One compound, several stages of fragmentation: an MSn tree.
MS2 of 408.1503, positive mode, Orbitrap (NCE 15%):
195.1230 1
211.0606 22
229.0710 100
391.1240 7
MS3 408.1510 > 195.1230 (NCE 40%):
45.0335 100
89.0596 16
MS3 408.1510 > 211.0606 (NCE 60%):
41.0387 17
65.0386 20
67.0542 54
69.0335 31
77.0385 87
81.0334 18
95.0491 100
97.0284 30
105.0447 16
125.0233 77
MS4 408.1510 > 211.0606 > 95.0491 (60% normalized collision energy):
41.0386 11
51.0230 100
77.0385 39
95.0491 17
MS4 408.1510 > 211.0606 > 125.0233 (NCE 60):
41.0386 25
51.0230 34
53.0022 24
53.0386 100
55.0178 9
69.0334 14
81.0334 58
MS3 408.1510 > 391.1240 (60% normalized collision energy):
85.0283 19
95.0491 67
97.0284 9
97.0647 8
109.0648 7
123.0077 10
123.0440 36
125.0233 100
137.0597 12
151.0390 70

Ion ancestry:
C16H26NO11+ -(C6H15NO6)-> C10H11O5+ -(C4H4O4)-> C6H7O+
C16H26NO11+ -(C6H15NO6)-> C10H11O5+ -(C4H6O2)-> C6H5O3+
C16H26NO11+ -(H3N)-> C16H23O11+
What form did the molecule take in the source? [M+NH4]+. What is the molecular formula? C16H22O11. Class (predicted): Organic oxygen compounds / Organooxygen compounds. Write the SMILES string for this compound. CC1OC(=O)CC2C(C(=O)O)=COC(OC3OC(CO)C(O)C(O)C3O)C12. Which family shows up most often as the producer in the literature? Oleaceae.
